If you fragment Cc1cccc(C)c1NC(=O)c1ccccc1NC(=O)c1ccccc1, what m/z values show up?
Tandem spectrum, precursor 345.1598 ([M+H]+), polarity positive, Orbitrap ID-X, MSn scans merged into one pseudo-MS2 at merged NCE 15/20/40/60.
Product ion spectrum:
Abundant [above 30% of base peak] at m/z 224.0707 [C14H10NO2+]	105.0334 [C7H5O+].
Less abundant [5-30%] at m/z 77.0385 [C6H5+]	51.0230	146.0235 [C8H4NO2+]	90.0337 [C6H4N+]	95.0491.
Low abundance [below 5%] at m/z 63.0228.
